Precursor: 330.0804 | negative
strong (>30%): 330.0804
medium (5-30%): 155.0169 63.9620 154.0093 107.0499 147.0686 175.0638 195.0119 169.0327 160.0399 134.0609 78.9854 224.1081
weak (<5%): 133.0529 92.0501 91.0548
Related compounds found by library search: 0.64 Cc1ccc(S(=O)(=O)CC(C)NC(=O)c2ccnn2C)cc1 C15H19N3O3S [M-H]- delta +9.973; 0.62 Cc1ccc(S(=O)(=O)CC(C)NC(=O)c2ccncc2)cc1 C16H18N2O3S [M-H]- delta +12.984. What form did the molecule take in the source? [M-H]-. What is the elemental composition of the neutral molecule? C17H17NO4S. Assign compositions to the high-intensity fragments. 195.0119 C9H7O3S-; 175.0638 C10H9NO2-; 169.0327 C8H9O2S-; 155.0169 C7H7O2S-; 154.0093 C7H6O2S-; 147.0686 C9H9NO-; 107.0499 C7H7O-; 63.9620 O2S-. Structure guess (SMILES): CC(=O)Nc1ccc(C(=O)CS(=O)(=O)c2ccc(C)cc2)cc1. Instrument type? Orbitrap ID-X. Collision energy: stepped or merged NCE 20/45/60.
